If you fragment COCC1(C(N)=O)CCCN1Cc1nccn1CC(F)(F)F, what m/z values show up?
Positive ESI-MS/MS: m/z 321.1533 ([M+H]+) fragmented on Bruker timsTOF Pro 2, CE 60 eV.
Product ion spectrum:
+ (up to 5%): m/z 80.0504 85.0658 [C5H9O+] 86.0611 [C4H8NO+] 98.0609 [C5H8NO+] 126.0920 [C7H12NO+]
++ (5 to 30%): m/z 163.0490
+++ (over 30%): m/z 82.0660 [C5H8N+] 114.0922 [C6H12NO+]
Collision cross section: 164.3
